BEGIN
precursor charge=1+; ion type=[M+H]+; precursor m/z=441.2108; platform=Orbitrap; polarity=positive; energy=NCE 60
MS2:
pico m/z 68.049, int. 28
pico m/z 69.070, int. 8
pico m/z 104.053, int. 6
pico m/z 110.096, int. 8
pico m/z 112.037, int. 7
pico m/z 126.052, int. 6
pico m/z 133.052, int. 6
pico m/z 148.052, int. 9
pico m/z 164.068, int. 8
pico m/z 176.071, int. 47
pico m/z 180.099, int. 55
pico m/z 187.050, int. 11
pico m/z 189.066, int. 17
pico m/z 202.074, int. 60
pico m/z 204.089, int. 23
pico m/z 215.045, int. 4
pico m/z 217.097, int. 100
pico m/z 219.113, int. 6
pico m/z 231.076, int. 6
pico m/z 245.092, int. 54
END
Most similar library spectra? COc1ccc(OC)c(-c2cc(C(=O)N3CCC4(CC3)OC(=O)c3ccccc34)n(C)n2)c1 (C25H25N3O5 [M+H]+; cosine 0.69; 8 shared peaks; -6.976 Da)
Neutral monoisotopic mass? 440.2035
What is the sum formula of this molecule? C21H27F3N4O3
Can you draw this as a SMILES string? COc1ccc(OC)c(-c2cc(C(=O)NCC3CCN(CC(F)(F)F)CC3)n(C)n2)c1
